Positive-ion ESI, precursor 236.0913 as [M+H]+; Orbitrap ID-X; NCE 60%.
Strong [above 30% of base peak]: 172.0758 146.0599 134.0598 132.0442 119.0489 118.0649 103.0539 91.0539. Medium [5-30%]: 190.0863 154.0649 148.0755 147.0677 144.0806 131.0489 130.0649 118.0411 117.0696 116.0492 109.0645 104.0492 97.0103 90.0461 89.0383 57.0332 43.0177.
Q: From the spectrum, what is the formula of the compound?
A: C12H13NO4
Q: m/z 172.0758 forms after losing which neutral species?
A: CH4O3
Q: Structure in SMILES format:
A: CC(O)(CN1Cc2ccccc2C1=O)C(=O)O
